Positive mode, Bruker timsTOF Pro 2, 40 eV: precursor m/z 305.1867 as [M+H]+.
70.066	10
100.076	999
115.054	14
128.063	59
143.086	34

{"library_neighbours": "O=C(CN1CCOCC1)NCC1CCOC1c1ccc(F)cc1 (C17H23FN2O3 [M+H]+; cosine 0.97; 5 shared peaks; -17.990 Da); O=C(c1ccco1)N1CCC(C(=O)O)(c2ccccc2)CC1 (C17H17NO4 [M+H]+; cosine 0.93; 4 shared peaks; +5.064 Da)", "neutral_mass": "304.1787", "candidate_formulas": "C17H24N2O3 (+2.4 ppm), C15H29O4P (-3.0 ppm), C11H25N6O2P (+5.8 ppm), C17H24F4 (-6.5 ppm); 15 CHNOPSFCl formulas within 10 ppm", "formula": "C17H24N2O3", "diagnostic_ions": "100.076 = methylene-morpholinium", "groups": "amide, tertiary amine, benzene ring, morpholine", "name": "2-(morpholin-4-yl)-N-{[(2S,3R)-2-phenyloxolan-3-yl]methyl}acetamide", "smiles": "O=C(CN1CCOCC1)NCC1CCOC1c1ccccc1"}
